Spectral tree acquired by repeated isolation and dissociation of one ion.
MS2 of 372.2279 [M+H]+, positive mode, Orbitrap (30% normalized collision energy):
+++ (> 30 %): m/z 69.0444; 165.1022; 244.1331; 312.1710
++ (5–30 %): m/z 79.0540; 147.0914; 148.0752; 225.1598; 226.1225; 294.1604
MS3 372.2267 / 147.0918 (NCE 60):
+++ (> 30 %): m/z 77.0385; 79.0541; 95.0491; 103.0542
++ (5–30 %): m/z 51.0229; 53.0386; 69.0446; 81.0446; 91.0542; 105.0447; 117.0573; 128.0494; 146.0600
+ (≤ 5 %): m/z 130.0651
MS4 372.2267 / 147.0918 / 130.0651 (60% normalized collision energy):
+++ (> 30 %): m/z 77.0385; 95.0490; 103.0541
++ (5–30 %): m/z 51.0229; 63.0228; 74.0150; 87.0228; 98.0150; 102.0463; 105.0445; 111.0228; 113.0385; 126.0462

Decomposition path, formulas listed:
C21H30N3O3+, minus C12H19NO3 gives C9H11N2+, minus H3N gives C9H8N+
State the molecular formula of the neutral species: C21H29N3O3. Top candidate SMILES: CC(C)OCc1ccccc1CC(=O)NC1CC(Cn2cccn2)CC1O.
